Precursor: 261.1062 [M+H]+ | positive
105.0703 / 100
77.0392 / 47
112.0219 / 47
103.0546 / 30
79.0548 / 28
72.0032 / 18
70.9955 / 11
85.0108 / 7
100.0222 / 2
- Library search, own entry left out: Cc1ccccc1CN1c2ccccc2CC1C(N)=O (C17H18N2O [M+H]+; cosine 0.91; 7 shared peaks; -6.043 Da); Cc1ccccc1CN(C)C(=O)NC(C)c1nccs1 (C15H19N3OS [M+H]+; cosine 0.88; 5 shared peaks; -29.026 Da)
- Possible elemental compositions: C14H16N2OS (+2.3 ppm), C11H14F6 (-4.0 ppm), C10H16N2O6 (-7.4 ppm); 24 CHNOPSFCl formulas within 10 ppm
- Suggest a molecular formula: C14H16N2OS
- Detected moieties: amide; benzene ring; thiazole
- What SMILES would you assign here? Cc1csc(CNC(=O)Cc2ccc(C)cc2)n1
- Instrument: Bruker timsTOF Pro 2
- Which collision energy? 60 eV
- Collision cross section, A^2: 162.1
